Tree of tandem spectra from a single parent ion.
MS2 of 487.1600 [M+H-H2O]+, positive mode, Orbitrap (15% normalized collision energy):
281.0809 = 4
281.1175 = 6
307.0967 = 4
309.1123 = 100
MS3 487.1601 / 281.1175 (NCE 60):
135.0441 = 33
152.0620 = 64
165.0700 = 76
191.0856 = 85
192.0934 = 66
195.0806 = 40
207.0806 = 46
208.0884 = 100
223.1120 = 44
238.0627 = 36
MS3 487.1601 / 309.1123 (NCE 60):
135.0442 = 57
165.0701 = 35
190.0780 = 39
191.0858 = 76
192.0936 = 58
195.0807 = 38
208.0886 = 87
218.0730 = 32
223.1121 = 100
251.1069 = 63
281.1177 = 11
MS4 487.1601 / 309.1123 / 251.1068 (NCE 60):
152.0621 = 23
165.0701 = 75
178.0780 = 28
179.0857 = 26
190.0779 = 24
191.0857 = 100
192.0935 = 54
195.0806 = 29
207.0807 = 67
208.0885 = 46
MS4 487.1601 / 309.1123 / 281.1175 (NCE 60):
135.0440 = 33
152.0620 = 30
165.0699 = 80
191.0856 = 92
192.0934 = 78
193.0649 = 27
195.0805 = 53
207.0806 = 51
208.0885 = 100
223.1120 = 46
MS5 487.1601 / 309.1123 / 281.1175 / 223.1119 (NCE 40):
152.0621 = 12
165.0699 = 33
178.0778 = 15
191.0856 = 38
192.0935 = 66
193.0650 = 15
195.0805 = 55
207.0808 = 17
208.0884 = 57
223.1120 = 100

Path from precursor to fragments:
C25H27O10+, minus C7H10O7 gives C18H17O3+
C25H27O10+, minus C6H10O6 gives C19H17O4+, minus C2H2O2 gives C17H15O2+
C25H27O10+, minus C6H10O6 gives C19H17O4+, minus CO gives C18H17O3+, minus C2H2O2 gives C16H15O+
Which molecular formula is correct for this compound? C25H28O11
Chemical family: Phenylpropanoids and polyketides / 2-arylbenzofuran flavonoids
Which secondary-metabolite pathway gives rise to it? Shikimates and Phenylpropanoids / Lignans / Neolignans
Predicted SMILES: O1C(CO)C(O)C(O)C(O)C1OCCC(O)c1cc(OC)c2oc(-c3ccc4c(c3)OCO4)cc2c1
